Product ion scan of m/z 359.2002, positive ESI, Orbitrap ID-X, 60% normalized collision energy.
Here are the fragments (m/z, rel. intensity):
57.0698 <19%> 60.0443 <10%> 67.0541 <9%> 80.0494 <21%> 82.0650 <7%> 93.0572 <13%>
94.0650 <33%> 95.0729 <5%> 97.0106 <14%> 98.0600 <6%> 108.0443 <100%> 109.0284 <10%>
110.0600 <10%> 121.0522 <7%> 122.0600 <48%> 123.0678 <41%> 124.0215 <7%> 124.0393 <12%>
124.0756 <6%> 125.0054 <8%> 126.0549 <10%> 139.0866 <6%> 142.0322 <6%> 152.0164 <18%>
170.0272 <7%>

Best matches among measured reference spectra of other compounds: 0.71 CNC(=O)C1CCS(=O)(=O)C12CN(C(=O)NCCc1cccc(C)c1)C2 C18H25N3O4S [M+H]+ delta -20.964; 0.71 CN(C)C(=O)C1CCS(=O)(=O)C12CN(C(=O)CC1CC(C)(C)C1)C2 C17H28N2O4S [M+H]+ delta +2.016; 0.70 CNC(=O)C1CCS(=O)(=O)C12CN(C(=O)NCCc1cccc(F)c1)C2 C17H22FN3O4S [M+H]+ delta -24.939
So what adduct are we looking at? [M+H]+
Formulas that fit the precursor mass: C17H30N2O4S (+0.8 ppm), C16H28FN4O2P (-1.3 ppm), C14H31FN2O5S (-2.4 ppm); 26 CHNOPSFCl formulas within 5 ppm
Molecular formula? C17H30N2O4S
Substructure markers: 57.0698 = butyl cation
Structural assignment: C(C)(C)(C)CC(C)(C)NC(=O)C1CCS(=O)(=O)C12CN(C(C)=O)C2
What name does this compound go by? 2-acetyl-5,5-dioxo-N-(2,4,4-trimethylpentan-2-yl)-5lambda6-thia-2-azaspiro[3.4]octane-8-carboxamide
